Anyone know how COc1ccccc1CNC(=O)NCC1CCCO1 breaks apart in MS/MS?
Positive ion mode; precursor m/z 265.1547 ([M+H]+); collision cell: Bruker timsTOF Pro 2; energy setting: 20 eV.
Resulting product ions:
84.081 3
85.065 22
91.054 6
93.070 2
102.092 100
121.065 62
265.156 6
Ion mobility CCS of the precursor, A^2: 158.5
